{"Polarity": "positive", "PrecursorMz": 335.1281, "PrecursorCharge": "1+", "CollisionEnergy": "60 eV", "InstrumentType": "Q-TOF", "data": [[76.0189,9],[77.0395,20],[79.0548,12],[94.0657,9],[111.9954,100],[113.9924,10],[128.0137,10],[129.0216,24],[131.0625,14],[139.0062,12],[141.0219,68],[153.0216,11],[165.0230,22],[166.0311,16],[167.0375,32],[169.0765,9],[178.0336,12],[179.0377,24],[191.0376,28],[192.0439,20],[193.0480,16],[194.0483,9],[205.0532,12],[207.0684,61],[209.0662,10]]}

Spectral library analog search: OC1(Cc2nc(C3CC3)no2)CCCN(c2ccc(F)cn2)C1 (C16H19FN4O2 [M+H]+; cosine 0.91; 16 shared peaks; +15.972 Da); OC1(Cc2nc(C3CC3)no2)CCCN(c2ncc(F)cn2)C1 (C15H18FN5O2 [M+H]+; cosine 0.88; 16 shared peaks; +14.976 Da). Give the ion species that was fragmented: [M+H]+. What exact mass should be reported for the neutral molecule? 334.1197. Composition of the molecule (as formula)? C16H19ClN4O2. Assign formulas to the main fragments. 207.0684 C11H12ClN2+; 191.0376 C10H8ClN2+; 167.0375 C8H8ClN2+; 141.0219 C6H6ClN2+; 111.9954 C5H3ClN+. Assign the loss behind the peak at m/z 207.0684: C5H8N2O2. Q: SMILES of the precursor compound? OC1(Cc2nc(C3CC3)no2)CCCN(c2ccc(Cl)cn2)C1. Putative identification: 1-(5-chloropyridin-2-yl)-3-[(3-cyclopropyl-1,2,4-oxadiazol-5-yl)methyl]piperidin-3-ol.
